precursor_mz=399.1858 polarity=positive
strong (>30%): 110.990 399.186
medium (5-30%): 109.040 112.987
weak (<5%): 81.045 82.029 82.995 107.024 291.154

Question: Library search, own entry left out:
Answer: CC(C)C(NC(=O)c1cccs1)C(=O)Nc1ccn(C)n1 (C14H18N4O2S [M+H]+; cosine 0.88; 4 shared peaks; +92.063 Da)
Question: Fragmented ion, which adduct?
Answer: [M+H]+
Question: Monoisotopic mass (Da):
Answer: 398.1776
Question: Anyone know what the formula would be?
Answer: C21H26N4O2S
Question: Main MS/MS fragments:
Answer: 110.990 C5H3OS+; 109.040 C5H5N2O+; 82.995 C4H3S+
Question: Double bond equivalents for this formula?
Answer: 11
Question: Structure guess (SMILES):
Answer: c1cc(C(=O)N2CCC(C3CCCN(C(=O)c4ccsc4)CC3)CC2)cnn1
Question: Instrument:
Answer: Bruker timsTOF Pro 2
Question: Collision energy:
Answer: 20/40/60 eV combined
Question: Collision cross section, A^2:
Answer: 187.6
